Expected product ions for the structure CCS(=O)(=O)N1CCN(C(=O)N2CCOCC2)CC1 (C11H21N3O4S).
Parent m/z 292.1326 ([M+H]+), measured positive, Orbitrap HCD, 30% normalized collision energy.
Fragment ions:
114.0547 : 100 = C5H8NO2+, 179.0849 : 22 = C6H15N2O2S+, 70.0284 : 18 = C3H4NO+, 113.0707 : 5 = C5H9N2O+
